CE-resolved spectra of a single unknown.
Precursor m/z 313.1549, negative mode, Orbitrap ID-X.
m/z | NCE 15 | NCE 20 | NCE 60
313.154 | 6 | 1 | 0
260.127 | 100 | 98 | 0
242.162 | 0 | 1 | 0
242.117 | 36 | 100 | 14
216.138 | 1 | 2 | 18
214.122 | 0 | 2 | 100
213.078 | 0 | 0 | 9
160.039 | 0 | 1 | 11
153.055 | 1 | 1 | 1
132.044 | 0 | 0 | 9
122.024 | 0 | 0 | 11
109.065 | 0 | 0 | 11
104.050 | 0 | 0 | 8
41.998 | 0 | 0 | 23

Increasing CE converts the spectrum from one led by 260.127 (C15H18NO3-) to one led by 214.122 (C14H16NO-).
1. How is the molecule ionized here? [M-H]-
2. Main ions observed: 260.127 C15H18NO3-, 216.138 C14H18NO-, 214.122 C14H16NO-, 109.065 C7H9O-, 41.998 CNO-
3. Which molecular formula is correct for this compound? C18H22N2O3
4. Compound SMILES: N(CCC#N)(Cc1ccccc1)C(=O)C1CCCCC1C(=O)O
